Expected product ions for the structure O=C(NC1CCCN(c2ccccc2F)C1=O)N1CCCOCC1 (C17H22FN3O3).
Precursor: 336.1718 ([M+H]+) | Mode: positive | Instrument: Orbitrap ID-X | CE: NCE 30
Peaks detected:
m/z 70.065/3%|102.091/69%|128.071/6%|164.087/4%|207.093/4%|235.088/100%
